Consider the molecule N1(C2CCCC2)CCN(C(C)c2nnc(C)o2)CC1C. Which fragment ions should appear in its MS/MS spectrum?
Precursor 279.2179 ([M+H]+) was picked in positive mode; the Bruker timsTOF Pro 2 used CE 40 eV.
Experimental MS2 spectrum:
70.065: 4 (C4H8N+), 82.065: 3 (C5H8N+)
84.081: 34 (C5H10N+), 86.097: 5 (C5H12N+)
97.089: 3 (C6H11N+), 98.097: 7 (C6H12N+)
110.097: 16 (C7H12N+), 111.093: 8 (C6H11N2+)
112.099: 7 (C6H12N2+), 112.112: 31 (C7H14N+)
124.112: 5 (C8H14N+), 126.116: 5 (C7H14N2+)
127.124: 10 (C7H15N2+), 138.128: 8 (C9H16N+)
151.123: 2 (C9H15N2+), 180.163: 69 (C11H20N2+)
195.186: 100 (C12H23N2+)
CCS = 163.4
